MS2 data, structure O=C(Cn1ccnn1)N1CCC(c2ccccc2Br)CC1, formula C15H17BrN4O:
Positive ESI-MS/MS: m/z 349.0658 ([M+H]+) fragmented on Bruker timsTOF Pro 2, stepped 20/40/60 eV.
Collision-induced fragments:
[70.066,0.05],[115.055,0.06],[116.062,0.08],[129.071,0.13],[130.078,0.18],[168.965,0.04],[180.965,0.02],[238.023,0.52],[252.039,0.29],[280.033,0.34],[349.067,1.00]
